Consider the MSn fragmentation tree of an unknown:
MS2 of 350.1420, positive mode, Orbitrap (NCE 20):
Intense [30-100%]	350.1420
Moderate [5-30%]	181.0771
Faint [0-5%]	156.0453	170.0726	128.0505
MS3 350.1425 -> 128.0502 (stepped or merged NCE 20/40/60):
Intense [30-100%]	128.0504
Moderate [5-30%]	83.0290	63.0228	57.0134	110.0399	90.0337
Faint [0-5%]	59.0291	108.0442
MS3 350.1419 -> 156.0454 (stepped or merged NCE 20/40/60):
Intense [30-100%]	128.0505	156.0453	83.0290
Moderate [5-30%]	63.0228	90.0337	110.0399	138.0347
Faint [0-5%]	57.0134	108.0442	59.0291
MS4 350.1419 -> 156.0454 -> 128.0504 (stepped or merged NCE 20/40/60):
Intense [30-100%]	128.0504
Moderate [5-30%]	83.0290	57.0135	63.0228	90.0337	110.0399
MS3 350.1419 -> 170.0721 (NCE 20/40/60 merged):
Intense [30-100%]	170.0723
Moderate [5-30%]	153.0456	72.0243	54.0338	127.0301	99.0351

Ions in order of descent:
C16H18F2N5O2+ -(C9H9FN2O)-> C7H9FN3O+
Question: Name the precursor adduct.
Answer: [M+H]+
Question: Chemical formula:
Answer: C16H17F2N5O2
Question: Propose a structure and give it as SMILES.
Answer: Cc1cc(C(=O)N2CCN(c3nc(C)c(F)c(=O)[nH]3)CC2)ncc1F
